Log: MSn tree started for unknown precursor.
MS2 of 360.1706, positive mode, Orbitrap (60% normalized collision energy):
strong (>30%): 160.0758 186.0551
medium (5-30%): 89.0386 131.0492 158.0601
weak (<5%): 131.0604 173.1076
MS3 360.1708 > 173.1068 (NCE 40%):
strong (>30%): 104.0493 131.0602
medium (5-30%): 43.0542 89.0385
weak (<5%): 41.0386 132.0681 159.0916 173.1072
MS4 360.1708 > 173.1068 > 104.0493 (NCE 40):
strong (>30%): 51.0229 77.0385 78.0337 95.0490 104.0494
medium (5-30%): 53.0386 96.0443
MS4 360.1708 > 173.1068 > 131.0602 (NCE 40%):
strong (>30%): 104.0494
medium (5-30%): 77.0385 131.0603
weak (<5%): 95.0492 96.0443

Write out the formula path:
C22H22N3O2+ -(C11H9NO2)-> C11H13N2+ -(C3H6)-> C8H7N2+
- Determine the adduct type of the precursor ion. [M+H]+
- Elemental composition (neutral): C22H21N3O2
- Structural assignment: CC(C)n1ccc2c(NC(=O)c3cn(C)c(=O)c4ccccc34)cccc21
